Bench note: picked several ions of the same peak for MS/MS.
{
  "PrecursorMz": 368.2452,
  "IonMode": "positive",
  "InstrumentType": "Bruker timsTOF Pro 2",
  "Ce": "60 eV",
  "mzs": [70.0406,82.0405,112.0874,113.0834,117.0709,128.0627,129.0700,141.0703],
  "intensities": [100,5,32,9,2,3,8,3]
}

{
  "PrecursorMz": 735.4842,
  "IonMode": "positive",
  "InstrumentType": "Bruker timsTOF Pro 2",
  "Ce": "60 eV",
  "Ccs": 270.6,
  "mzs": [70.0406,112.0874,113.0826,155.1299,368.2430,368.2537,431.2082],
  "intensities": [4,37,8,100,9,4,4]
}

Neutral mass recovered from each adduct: 367.2379 from 368.2452 as [M+H]+; 367.2385 from 735.4842 as [2M+H]+.
formula: C21H29N5O
fragments: from the [M+H]+ precursor, 129.0700 C10H9+; 113.0834 C4H9N4+; 112.0874 C5H10N3+; 82.0405 C3H4N3+; 70.0406 C2H4N3+
smiles: c1cccc2c1CC1CCC(C2)C1NC(=O)N(C)Cc1nncn1C(C)C
